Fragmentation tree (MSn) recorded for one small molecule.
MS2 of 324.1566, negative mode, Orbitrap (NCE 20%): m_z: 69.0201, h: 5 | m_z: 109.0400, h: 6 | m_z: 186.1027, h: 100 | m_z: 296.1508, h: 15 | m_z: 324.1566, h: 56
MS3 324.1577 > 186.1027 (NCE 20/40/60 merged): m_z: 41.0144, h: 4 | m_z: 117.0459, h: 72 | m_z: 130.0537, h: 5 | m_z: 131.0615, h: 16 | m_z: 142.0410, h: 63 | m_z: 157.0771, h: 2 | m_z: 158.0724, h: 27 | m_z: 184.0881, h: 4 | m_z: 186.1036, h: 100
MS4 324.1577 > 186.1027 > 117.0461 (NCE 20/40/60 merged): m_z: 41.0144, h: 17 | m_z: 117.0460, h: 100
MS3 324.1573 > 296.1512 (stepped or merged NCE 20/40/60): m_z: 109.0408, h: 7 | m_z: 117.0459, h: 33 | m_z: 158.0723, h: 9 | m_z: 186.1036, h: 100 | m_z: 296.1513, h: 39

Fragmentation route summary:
C16H18N7O- -(C5H6N4O)-> C11H12N3- -(C4H7N)-> C7H5N2-
C16H18N7O- -(N2)-> C16H18N5O-
1. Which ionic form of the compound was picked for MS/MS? [M-H]-
2. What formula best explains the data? C16H19N7O
3. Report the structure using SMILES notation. O=C(CCCn1cnnn1)N1CCCC1c1nc2ccccc2[nH]1
